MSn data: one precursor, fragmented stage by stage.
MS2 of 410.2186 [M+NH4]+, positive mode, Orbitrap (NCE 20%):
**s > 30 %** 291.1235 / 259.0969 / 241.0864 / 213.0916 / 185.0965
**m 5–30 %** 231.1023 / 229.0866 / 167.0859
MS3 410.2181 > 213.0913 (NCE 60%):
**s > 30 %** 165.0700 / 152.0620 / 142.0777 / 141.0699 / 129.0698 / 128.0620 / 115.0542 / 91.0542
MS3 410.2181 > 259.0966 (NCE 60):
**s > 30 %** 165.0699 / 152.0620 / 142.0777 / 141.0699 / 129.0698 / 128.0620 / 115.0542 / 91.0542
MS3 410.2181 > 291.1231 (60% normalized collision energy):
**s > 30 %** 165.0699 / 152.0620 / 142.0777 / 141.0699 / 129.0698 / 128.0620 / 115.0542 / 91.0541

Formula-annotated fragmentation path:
C21H32NO7+ -(C7H19NO5)-> C14H13O2+
C21H32NO7+ -(C6H17NO3)-> C15H15O4+
C21H32NO7+ -(C5H13NO2)-> C16H19O5+
FORMULA: C21H28O7
NP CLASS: Terpenoids / Sesquiterpenoids / Germacrane sesquiterpenoids
SMILES: C=C1C(=O)OC2C=C(CO)CCC=C(C=O)C(OC)C(OC(=O)C(C)CC)C12
